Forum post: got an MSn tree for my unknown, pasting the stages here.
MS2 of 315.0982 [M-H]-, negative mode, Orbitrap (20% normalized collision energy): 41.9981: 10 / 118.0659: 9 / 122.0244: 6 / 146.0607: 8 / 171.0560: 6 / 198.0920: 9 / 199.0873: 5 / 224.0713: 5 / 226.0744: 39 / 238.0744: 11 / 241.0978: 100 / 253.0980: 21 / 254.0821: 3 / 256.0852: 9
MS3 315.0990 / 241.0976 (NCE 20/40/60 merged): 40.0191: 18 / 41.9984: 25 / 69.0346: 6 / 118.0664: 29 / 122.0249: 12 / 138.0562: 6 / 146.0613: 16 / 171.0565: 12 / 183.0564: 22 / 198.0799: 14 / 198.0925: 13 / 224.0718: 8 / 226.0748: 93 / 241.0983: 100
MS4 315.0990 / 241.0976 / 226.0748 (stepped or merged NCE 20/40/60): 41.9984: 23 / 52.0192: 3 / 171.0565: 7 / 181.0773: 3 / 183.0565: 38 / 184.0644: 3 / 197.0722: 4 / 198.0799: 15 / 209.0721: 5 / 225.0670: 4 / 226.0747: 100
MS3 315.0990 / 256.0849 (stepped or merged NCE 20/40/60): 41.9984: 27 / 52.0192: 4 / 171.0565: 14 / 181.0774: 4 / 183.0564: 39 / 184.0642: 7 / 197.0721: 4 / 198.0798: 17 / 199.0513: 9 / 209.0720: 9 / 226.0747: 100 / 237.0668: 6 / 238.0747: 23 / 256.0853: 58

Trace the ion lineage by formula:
C16H15N2O5-, minus C2H2O3 gives C14H13N2O2-, minus CH3 gives C13H10N2O2-
C16H15N2O5-, minus C2H3O2 gives C14H12N2O3-
FORMULA: C16H16N2O5
SMILES: CC(NC(=O)c1noc2c1COCC2)(C(=O)O)c1ccccc1
